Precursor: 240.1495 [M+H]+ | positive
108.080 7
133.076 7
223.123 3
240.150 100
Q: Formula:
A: C15H17N3
Q: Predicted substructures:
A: aniline nitrogen, guanidine, benzene ring
Q: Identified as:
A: 1,3-Di-o-tolylguanidine
Q: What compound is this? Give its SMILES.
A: Cc1ccccc1N=C(N)Nc1ccccc1C
Q: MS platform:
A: Orbitrap ID-X
Q: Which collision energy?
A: NCE 20
